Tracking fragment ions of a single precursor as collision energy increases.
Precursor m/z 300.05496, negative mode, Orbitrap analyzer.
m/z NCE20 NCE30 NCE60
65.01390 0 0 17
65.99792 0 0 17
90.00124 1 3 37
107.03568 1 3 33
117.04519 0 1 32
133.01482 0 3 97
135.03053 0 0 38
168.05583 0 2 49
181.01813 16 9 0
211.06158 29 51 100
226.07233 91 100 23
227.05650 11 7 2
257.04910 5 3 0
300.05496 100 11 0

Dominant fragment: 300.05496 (C13H10N5O2S-) at low energy, 211.06158 (C11H7N4O-) at high energy.
What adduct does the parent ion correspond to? [M-H]-. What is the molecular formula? C13H11N5O2S. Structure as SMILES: NC(=O)CSc1nc2[nH]ncc2c(=O)n1-c1ccccc1.
